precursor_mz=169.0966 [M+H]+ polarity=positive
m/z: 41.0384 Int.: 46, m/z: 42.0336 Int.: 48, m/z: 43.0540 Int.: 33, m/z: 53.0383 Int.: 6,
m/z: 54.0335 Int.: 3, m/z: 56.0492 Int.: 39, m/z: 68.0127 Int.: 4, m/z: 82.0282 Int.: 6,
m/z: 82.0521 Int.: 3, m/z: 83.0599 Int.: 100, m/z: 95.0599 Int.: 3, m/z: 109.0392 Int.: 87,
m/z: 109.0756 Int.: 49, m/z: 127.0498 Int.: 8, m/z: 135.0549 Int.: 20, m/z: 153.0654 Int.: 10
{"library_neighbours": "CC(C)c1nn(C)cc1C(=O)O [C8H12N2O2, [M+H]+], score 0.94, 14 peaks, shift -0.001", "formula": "C8H12N2O2", "smiles": "Cc1[nH]nc(C(C)C)c1C(=O)O", "instrument": "Orbitrap ID-X", "collision_energy": "60% (normalized)"}
